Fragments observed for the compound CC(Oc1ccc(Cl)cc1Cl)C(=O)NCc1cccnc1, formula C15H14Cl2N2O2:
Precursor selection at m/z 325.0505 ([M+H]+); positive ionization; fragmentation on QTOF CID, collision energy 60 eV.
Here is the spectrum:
80.050 (22)  93.057 (2)  106.066 (22)  107.061 (100)  134.061 (3)  163.087 (3)
